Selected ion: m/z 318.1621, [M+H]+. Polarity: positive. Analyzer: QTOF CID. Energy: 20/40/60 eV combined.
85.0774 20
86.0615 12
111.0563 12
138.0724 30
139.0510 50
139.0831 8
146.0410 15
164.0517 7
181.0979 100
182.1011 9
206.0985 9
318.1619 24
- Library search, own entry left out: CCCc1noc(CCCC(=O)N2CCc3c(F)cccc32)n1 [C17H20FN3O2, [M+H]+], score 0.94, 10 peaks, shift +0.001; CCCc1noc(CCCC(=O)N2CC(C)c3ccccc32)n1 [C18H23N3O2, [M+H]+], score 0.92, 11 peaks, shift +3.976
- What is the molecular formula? C17H20FN3O2
- Substructures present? amide, benzene ring, aryl fluoride
- Elucidated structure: CCCc1noc(CCCC(=O)N2CCc3ccc(F)cc32)n1
